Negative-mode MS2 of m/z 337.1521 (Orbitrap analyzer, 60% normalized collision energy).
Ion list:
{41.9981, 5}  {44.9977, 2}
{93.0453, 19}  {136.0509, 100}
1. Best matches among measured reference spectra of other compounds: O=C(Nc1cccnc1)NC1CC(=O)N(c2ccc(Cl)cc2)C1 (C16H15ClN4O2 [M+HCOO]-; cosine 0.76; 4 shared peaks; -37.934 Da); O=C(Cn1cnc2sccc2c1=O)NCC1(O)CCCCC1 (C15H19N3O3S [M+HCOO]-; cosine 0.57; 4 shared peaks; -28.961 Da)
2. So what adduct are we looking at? [M+HCOO]-
3. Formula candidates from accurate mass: C14H20N4O3 (+1.2 ppm), C11H21FN4O4 (-2.7 ppm), C14H28O2S2 (+2.8 ppm); 7 CHNOPSFCl formulas within 5 ppm
4. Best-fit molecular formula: C14H20N4O3
5. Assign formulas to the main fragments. 93.0453 C5H5N2-, 41.9981 CNO-
6. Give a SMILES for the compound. CC1(C)CC(NC(=O)Nc2ccc(C(N)=O)nc2)CCO1
7. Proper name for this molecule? 5-{[(2,2-dimethyloxan-4-yl)carbamoyl]amino}pyridine-2-carboxamide
